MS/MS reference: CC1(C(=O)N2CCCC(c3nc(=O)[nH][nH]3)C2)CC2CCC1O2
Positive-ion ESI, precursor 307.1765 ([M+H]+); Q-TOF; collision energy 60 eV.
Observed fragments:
mz:67.0546 int:413 | mz:77.0387 int:999 | mz:79.0537 int:59 | mz:81.0703 int:228 | mz:83.0499 int:32 | mz:83.0857 int:77 | mz:91.0545 int:777 | mz:93.0698 int:556 | mz:98.0357 int:136 | mz:111.0807 int:133 | mz:140.0823 int:614 | mz:169.1066 int:61
CCS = 170.1
